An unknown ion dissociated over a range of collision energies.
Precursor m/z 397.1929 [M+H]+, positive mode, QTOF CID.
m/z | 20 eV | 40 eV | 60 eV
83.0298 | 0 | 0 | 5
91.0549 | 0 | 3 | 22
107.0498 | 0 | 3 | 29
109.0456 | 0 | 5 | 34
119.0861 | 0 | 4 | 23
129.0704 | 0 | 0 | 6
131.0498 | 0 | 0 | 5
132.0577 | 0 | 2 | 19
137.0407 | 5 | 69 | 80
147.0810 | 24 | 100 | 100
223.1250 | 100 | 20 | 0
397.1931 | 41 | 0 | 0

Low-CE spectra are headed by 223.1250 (C12H16FN2O+); high-CE spectra are headed by 147.0810 (C10H11O+).
1. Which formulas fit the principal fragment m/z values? 223.1250 C12H16FN2O+, 147.0810 C10H11O+, 137.0407 C8H6FO+, 109.0456 C7H6F+
2. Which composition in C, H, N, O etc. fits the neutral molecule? C23H25FN2O3
3. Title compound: 5-[4-(3-fluoro-4-methylbenzoyl)piperazine-1-carbonyl]-5,6,7,8-tetrahydronaphthalen-1-ol
4. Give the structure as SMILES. Cc1ccc(C(=O)N2CCN(C(=O)C3CCCc4c(O)cccc43)CC2)cc1F
